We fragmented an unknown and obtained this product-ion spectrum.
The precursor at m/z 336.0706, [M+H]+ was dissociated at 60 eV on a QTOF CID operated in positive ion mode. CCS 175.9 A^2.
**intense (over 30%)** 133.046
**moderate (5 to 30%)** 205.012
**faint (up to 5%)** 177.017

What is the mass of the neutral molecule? 335.0628
Give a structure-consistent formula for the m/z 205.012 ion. C11H6FOS+
Product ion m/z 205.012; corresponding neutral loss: C5H9NO3
Neutral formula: C16H14FNO4S
How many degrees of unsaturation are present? 10
Structure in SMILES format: O=C(O)C1COCCN1C(=O)c1ccc(-c2ccc(F)cc2)s1
